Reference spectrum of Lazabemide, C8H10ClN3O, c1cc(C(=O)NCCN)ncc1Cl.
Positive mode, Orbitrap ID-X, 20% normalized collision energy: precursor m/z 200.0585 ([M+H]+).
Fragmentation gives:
strong (>30%): 183.0325 [C8H8ClN2O+]
medium (5-30%): 182.0485 [C8H9ClN3+]
weak (<5%): 139.0061 [C6H4ClN2+]
